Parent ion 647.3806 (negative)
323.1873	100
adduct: [2M-H]-
formula: C19H24N4O
precursor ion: C38H47N8O2-
fragments: 323.1873 C19H23N4O-
instrument: Bruker timsTOF Pro 2
collision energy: 20/40/60 eV combined
ccs: 242.5
